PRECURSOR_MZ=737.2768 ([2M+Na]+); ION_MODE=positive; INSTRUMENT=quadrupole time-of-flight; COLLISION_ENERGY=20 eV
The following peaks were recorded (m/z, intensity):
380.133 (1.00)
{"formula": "C17H19N5O4"}
